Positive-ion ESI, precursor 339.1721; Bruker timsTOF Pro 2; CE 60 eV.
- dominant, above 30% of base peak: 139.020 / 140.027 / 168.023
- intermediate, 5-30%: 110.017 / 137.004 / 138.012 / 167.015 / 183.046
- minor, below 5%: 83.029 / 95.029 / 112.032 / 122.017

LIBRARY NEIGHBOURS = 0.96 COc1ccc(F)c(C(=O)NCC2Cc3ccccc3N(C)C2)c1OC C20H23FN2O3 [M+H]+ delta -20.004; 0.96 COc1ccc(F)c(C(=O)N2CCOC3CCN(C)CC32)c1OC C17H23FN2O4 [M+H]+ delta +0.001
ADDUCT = [M+H]+
CANDIDATE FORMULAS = C17H23FN2O4 (+1.9 ppm), C8H22F4N8S (+7.1 ppm), C12H21F3N6O2 (-8.8 ppm); 44 CHNOPSFCl formulas within 10 ppm
FORMULA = C17H23FN2O4
PRECURSOR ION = C17H24FN2O4+
FRAGMENTS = 183.046 C9H8FO3+, 140.027 C7H5FO2+, 139.020 C7H4FO2+
GROUPS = amide; methoxy; tertiary amine; benzene ring; piperidine; morpholine; aryl fluoride
SMILES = COc1ccc(F)c(C(=O)N2CCC3OCCN(C)C3C2)c1OC
